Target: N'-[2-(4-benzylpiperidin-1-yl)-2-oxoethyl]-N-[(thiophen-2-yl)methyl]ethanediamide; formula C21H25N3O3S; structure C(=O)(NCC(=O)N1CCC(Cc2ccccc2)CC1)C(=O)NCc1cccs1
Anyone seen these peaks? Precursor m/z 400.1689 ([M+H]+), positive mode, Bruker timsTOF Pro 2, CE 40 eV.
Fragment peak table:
97.012 100
176.144 13
259.145 8
CCS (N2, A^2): 209.9
